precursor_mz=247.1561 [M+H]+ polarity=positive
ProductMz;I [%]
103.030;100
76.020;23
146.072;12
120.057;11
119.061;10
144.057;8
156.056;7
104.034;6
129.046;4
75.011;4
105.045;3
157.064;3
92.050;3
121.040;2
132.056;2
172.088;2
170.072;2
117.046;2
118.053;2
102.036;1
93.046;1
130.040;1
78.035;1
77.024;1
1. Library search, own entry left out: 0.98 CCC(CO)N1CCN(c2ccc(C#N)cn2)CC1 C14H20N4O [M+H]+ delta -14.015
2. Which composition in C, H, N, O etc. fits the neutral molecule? C13H18N4O
3. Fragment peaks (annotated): 146.072 C8H8N3+, 120.057 C6H6N3+, 119.061 C7H7N2+, 103.030 C6H3N2+, 76.020 C5H2N+
4. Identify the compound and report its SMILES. CC(O)CN1CCN(c2ccc(C#N)cn2)CC1
5. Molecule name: 6-[4-(2-hydroxypropyl)piperazin-1-yl]pyridine-3-carbonitrile
6. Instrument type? Bruker timsTOF Pro 2
7. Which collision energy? 60 eV
8. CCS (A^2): 163.1
